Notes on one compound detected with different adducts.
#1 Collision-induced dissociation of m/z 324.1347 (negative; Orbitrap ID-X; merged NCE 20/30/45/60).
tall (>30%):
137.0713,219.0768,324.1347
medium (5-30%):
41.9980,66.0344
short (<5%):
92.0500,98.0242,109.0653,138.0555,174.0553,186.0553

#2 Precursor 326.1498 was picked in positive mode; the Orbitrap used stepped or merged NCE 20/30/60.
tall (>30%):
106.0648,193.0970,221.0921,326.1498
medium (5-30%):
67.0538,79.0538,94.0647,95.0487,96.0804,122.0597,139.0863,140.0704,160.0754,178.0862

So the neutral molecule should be 325.1420 from 324.1347 as [M-H]-, 325.1425 from 326.1498 as [M+H]+.
Chemical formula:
C18H19N3O3
What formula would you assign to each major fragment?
from the [M+H]+ precursor, 221.0921 C11H13N2O3+, 193.0970 C10H13N2O2+, 139.0863 C7H11N2O+, 122.0597 C7H8NO+, 106.0648 C7H8N+
Top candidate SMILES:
o1nc2c(c1NC(=O)C1CC(=O)N(c3ccccc3)C1)CCCC2
